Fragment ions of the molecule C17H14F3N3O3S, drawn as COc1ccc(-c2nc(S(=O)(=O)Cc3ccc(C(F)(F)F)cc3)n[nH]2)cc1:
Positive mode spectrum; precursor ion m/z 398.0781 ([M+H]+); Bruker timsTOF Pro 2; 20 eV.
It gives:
# m/z	norm. int.
398.079	999
159.042	579
134.061	357
222.034	251
135.044	204
292.096	88
201.063	83
334.115	39
